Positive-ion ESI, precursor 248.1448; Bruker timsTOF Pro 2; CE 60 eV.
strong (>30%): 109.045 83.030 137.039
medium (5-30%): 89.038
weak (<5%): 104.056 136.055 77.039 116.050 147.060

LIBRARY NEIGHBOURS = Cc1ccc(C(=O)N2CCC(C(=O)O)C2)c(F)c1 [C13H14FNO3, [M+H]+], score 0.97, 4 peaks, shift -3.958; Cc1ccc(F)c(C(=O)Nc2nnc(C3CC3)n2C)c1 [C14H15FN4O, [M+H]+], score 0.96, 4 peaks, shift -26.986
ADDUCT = [M+H-NH3]+
CANDIDATE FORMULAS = C15H21FN2O (+1.1 ppm), C13H26FO2P (-5.2 ppm), C10H24N4O2S (+7.9 ppm); 9 CHNOPSFCl formulas within 10 ppm
FORMULA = C15H21FN2O
DIAGNOSTIC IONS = 109.045 = fluorobenzyl
SMILES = Cc1ccc(F)c(C(=O)N2CCCC(C)C2CN)c1
